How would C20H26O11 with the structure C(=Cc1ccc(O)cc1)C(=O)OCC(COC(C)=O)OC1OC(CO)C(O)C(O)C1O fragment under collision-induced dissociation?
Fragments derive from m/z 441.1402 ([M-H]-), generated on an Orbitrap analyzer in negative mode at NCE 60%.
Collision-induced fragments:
{"peaks": [[59.013,0.239,"C2H3O2-"],[71.013,0.028,"C3H3O2-"],[117.034,0.154,"C8H5O-"],[118.042,0.022,"C8H6O-"],[119.050,0.373,"C8H7O-"],[145.029,1.000,"C9H5O2-"],[163.039,0.223,"C9H7O3-"]]}
